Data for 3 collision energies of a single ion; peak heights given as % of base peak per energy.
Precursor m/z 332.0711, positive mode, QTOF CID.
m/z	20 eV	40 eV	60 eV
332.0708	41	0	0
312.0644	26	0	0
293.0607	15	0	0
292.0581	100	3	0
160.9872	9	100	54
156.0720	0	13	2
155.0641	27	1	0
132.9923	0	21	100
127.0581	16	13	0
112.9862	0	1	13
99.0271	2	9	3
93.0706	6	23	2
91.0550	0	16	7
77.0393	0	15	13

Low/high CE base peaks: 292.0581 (C13H14N3OS2+) / 132.9923 (C5H3F2S+).
1. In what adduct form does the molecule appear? [M+H]+
2. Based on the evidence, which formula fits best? C13H15F2N3OS2
3. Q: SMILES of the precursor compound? CC(C)(C)c1nnc(CNC(=O)c2ccsc2C(F)F)s1
